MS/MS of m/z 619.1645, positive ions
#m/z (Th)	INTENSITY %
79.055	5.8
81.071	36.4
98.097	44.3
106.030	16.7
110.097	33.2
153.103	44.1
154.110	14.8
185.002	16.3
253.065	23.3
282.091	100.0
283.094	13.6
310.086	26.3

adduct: [2M+H]+
formula: C13H15N3O4S
smiles: N#Cc1ccc(S(=O)(=O)N2CC(=O)NC3CCCCC32)o1
instrument: Bruker timsTOF Pro 2
collision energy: 60 eV
ccs: 230.6
